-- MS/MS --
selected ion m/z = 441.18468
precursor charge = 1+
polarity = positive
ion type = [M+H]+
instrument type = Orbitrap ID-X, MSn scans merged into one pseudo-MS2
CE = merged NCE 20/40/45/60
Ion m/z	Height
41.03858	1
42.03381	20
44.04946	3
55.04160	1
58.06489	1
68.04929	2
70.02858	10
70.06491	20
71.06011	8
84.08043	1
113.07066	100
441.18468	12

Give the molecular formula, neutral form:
C24H26ClFN4O
Proposed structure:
O=C1NCCN1CCN1CCC(c2cn(-c3ccc(F)cc3)c3ccc(Cl)cc23)CC1
Structure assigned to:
Sertindole
